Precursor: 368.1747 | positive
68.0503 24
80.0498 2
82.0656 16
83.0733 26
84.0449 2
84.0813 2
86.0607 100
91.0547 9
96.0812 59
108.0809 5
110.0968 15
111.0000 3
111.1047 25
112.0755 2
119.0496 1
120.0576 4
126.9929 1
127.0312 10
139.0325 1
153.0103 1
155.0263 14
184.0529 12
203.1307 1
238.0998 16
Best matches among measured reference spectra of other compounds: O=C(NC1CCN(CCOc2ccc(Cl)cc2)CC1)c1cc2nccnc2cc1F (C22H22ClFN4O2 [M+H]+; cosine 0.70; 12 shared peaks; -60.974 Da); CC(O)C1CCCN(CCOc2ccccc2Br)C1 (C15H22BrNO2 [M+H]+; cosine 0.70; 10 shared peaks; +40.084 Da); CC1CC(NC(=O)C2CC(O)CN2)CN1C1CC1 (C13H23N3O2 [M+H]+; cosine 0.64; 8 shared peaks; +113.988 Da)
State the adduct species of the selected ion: [M+H]+
Formula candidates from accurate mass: C18H26ClN3O3 (+3.1 ppm), C16H28ClF2N3S (+3.7 ppm), C13H26FN5O4S (-4.2 ppm), C14H24F3N5OS (+5.6 ppm); 59 CHNOPSFCl formulas within 10 ppm
What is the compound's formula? C18H26ClN3O3
Q: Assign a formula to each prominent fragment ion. 111.1047 C7H13N+, 96.0812 C6H10N+, 86.0607 C4H8NO+, 83.0733 C5H9N+, 68.0503 C4H6N+
Write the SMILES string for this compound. O=C(NC1CCN(CCOc2ccc(Cl)cc2)CC1)C1CC(O)CN1
Instrument: Bruker timsTOF Pro 2
CE: 60 eV
Collision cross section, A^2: 184.8
